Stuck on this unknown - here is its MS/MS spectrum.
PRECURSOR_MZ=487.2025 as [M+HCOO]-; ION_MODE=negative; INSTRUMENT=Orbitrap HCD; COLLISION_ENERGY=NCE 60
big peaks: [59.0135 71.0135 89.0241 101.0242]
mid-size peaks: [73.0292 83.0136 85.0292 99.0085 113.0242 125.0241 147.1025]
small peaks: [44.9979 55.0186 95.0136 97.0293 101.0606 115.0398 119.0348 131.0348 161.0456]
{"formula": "C18H34O12", "rdbe": "2", "smiles": "CC(C)C(O)(CO)CCOC1OC(COC2OCC(O)(CO)C2O)C(O)C(O)C1O"}
